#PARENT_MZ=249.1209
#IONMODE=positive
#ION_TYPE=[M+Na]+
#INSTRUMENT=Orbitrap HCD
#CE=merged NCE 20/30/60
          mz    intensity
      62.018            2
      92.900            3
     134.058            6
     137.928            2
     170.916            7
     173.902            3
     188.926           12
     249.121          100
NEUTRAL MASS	226.1317
CANDIDATE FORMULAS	C11H18N2O3 (-0.3 ppm), C9H20F2N2S (+0.7 ppm), C6H19ClN6O (+3.5 ppm)
FORMULA	C11H18N2O3
SMILES	O=C(O)C1CCN(C(=O)N2CCCC2)CC1
